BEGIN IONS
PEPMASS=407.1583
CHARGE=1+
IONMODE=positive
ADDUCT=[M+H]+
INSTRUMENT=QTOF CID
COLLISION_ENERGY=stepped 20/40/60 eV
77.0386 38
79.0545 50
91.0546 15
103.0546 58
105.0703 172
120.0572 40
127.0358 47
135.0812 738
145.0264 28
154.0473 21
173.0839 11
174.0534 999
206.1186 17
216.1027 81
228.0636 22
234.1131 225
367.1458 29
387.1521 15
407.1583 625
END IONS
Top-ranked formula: C21H21F3N2O3. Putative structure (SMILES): FC(F)(F)c1cccc(N2CC(C(=O)NCCc3ccc(OC)cc3)CC2=O)c1. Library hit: N-[2-(4-methoxyphenyl)ethyl]-5-oxo-1-[3-(trifluoromethyl)phenyl]pyrrolidine-3-carboxamide.
